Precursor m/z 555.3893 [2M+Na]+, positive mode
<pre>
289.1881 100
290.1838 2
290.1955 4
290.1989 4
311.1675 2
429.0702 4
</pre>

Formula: C15H26N2O2
Instrument: Bruker timsTOF Pro 2
Collision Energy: 40 eV
Ccs: 239.7
